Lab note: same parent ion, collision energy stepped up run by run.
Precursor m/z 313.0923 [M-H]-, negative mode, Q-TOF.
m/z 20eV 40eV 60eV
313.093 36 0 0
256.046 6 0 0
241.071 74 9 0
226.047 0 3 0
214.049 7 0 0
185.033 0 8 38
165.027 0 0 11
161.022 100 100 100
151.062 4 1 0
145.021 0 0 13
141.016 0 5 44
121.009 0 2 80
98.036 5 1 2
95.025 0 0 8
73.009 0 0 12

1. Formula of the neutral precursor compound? C13H13F3N4O2
2. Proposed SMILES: O=C(Nc1nncn1C)C(C)Oc1ccc(C(F)(F)F)cc1
3. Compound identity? N-(4-methyl-4H-1,2,4-triazol-3-yl)-2-[4-(trifluoromethyl)phenoxy]propanamide
